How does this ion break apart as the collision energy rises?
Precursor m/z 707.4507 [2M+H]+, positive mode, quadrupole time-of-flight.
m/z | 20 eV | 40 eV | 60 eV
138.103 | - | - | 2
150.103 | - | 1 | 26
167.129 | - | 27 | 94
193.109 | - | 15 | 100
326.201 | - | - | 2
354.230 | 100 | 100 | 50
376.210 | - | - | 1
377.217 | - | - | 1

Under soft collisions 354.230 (C20H28N5O+) leads; under hard collisions 193.109 (C9H13N4O+) leads.
Give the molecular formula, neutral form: C20H27N5O
Proposed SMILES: O=C(NCc1nnc2n1CCCCC2)NCC1(c2ccccc2)CCC1
Putative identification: 3-[(1-phenylcyclobutyl)methyl]-1-({5H,6H,7H,8H,9H-[1,2,4]triazolo[4,3-a]azepin-3-yl}methyl)urea
